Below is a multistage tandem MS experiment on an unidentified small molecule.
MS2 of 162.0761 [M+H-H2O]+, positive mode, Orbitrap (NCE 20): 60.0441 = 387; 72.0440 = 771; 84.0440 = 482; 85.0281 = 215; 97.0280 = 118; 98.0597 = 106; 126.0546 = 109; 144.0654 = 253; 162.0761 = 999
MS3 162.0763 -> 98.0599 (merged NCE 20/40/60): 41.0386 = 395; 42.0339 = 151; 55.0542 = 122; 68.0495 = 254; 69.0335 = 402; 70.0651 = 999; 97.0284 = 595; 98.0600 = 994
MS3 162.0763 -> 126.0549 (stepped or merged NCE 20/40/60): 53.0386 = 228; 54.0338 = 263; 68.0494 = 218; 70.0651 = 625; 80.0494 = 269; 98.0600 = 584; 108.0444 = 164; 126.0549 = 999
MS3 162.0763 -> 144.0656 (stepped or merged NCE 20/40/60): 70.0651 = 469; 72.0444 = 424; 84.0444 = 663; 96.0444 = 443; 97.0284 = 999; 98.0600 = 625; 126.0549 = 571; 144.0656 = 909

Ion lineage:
C6H12NO4+ -(CH4O3)-> C5H8NO+
C6H12NO4+ -(H4O2)-> C6H8NO2+
C6H12NO4+ -(H2O)-> C6H10NO3+
{"formula": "C6H13NO5", "class": "Carbohydrates and carbohydrate conjugates", "smiles": "OCC(O)C(O)C(O)C(N)C=O", "name": "2-Amino-2-deoxymannose", "reported_from": "Escherichia coli"}
